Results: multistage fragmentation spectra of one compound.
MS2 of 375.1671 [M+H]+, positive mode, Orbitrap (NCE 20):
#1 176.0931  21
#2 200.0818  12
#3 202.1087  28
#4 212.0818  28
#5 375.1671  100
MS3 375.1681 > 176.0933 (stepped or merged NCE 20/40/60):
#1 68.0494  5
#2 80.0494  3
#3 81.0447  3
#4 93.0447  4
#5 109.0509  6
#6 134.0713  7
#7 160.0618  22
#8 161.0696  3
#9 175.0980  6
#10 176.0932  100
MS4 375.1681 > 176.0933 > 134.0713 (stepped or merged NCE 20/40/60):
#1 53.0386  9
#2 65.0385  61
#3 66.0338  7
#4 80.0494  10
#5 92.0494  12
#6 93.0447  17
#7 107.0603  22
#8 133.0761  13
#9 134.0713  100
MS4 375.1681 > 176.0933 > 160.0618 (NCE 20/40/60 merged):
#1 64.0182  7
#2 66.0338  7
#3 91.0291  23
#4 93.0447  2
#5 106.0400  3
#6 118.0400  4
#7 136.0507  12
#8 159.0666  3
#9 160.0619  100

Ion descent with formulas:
C19H19N8O+ -(C11H9N3O)-> C8H10N5+ -(CH2N2)-> C7H8N3+
C19H19N8O+ -(C11H9N3O)-> C8H10N5+ -(CH4)-> C7H6N5+
- Molecular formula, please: C19H18N8O
- Which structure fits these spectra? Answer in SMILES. Cc1nc2ncnn2c(N2CC(n3nc(-c4ccncc4)ccc3=O)C2)c1C
